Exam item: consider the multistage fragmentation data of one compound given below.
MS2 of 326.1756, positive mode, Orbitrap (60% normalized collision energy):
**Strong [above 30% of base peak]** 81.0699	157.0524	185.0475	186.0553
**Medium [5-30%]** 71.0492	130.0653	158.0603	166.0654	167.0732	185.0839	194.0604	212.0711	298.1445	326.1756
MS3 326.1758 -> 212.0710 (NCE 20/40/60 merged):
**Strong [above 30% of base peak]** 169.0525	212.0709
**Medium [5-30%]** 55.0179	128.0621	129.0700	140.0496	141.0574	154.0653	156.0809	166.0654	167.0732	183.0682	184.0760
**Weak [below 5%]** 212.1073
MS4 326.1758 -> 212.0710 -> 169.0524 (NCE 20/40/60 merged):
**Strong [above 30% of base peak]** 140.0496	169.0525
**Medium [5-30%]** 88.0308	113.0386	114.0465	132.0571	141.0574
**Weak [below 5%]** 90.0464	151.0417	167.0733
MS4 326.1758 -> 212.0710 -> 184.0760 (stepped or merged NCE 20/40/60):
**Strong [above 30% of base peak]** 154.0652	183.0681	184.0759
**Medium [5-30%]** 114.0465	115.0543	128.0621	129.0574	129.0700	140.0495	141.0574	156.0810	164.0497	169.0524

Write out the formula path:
C20H24NO3+ -(C7H14O)-> C13H10NO2+ -(C2H3O)-> C11H7NO+
C20H24NO3+ -(C7H14O)-> C13H10NO2+ -(CO)-> C12H10NO+
Adduct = [M+H]+
Formula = C20H23NO3
Smiles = COC1CCC(C(=O)c2ccc3nc4c(cc3c2)CCCO4)CC1
